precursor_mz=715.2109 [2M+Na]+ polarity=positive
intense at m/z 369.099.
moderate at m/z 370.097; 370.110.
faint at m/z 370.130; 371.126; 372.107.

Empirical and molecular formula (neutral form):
C16H18N4O3S
Annotate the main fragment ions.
369.099 C16H18N4NaO3S+
Which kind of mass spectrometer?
Bruker timsTOF Pro 2
Energy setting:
20 eV
Collision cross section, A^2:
254.9
